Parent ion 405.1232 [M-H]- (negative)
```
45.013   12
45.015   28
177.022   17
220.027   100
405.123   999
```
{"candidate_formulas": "C21H19ClN6O (-1.0 ppm), C14H27FO10S (-1.0 ppm), C12H21F3N4O8 (-1.7 ppm); 89 CHNOPSFCl formulas within 5 ppm", "formula": "C21H19ClN6O", "fragments": "220.027 C10H7ClN3O-", "smiles": "O=C(c1cc(-c2ccc(Cl)cc2)n[nH]1)N1CCCC(c2nnc3ccccn23)C1", "instrument": "Orbitrap ID-X", "collision_energy": "20% (normalized)"}
